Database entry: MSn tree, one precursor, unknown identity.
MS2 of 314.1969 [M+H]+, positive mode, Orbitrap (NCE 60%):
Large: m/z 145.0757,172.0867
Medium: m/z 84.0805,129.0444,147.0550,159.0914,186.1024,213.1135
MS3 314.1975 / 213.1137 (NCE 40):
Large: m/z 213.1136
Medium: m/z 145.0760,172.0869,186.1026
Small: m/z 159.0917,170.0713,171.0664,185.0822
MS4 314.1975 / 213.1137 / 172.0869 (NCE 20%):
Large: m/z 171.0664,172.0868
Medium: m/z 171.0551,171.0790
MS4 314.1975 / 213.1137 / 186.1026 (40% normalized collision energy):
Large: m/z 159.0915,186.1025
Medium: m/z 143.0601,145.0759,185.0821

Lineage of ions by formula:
C17H24N5O+, minus C5H11NO gives C12H13N4+, minus C2H3N gives C10H10N3+
C17H24N5O+, minus C5H11NO gives C12H13N4+, minus CHN gives C11H12N3+
So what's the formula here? C17H23N5O. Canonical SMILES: CN1CCN(c2nc3ccccc3nc2N2CCOCC2)CC1.
